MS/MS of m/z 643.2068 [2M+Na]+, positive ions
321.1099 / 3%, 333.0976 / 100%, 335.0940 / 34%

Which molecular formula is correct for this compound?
C15H19ClN2O3
What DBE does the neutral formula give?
7
MS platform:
Bruker timsTOF Pro 2
Which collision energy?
20 eV
CCS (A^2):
234.7
